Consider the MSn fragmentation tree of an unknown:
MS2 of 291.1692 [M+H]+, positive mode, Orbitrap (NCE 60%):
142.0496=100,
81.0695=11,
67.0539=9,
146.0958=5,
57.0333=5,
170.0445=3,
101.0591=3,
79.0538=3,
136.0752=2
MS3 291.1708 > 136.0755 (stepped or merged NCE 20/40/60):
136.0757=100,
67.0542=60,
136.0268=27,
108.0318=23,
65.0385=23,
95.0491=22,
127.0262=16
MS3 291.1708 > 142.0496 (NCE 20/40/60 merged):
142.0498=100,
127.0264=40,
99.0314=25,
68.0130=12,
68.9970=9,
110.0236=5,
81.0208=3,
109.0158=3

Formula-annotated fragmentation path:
C16H23N2O3+ -(C8H13NO2)-> C8H10NO+
{"formula": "C16H22N2O3", "smiles": "C1(NC(=O)c2cc(=O)c(OC)c[nH]2)CC1C1CCCCC1"}
